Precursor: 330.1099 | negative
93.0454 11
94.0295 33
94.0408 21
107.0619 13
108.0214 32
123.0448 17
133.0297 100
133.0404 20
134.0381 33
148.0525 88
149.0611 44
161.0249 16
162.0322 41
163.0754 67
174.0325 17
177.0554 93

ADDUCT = [M-H]-
FORMULA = C16H17N3O5
SMILES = COc1ccc2c(c1)OCC(C(=O)Nc1cnn(CC(=O)O)c1)C2
INSTRUMENT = Bruker timsTOF Pro 2
COLLISION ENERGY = 40 eV
CCS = 182.0
